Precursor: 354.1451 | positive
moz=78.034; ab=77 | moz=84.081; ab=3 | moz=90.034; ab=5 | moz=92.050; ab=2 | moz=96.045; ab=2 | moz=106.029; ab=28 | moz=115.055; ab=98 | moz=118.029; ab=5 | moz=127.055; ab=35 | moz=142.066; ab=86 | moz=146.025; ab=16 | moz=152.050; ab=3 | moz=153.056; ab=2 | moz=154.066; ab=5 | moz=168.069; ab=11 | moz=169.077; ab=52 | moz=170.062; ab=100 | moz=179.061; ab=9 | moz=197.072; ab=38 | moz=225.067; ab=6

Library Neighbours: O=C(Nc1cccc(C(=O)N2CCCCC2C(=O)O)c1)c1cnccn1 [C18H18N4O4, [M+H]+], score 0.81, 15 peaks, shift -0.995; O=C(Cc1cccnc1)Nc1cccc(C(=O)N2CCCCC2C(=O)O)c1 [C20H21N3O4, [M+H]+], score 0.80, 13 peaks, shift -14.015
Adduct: [M+H]+
Formula: C19H19N3O4
Precursor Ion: C19H20N3O4+
Rdbe: 12
Groups: carboxylic acid, amide, benzene ring, pyridine, piperidine
Smiles: O=C(Nc1cccc(C(=O)N2CCCCC2C(=O)O)c1)c1ccccn1
Instrument: Bruker timsTOF Pro 2
Collision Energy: 60 eV
Ccs: 186.8
